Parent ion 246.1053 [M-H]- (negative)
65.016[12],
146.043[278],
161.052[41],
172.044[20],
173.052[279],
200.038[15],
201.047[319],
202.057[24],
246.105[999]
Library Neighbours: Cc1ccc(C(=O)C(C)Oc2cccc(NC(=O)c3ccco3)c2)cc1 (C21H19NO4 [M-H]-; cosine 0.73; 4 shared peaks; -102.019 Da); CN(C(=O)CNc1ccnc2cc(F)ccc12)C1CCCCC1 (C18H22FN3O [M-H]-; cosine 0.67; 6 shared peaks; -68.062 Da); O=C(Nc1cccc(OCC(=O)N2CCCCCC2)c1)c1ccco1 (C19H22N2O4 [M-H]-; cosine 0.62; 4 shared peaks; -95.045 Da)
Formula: C13H14FN3O
Fragments: 201.047 C11H6FN2O-; 173.052 C10H6FN2-; 161.052 C9H6FN2-; 146.043 C9H5FN-
Neutral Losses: C2H7N (dimethylamine or ethylamine) to 201.047
Name: 2-[(7-fluoroquinolin-4-yl)amino]-N,N-dimethylacetamide
Smiles: CN(C)C(=O)CNc1ccnc2cc(F)ccc12
Instrument: Bruker timsTOF Pro 2
Collision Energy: stepped 20/40/60 eV
Ccs: 154.6
